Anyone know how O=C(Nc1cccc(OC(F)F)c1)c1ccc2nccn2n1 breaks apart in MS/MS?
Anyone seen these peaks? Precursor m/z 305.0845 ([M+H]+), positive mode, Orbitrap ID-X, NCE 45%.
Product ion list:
110.040, int 82
120.055, int 1000
158.041, int 474
161.041, int 30
171.036, int 110
186.036, int 242
210.066, int 47
305.084, int 86
